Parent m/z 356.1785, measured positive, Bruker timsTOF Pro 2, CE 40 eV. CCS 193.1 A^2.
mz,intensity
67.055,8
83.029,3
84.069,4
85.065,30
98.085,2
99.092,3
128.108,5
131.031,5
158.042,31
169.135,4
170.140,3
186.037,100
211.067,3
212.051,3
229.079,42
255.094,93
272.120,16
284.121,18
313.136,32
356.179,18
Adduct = [M+H]+
Formula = C17H23F2N3O3
Smiles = O(CC(F)F)c1cc(C(=O)N2CCN(CC3CCCO3)CC2)ccn1
Name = 1-[2-(2,2-difluoroethoxy)pyridine-4-carbonyl]-4-[(oxolan-2-yl)methyl]piperazine
